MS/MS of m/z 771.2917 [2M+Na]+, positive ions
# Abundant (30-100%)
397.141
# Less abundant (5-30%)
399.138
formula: C19H23ClN4O2
instrument: Bruker timsTOF Pro 2
collision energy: 40 eV
ccs: 265.3
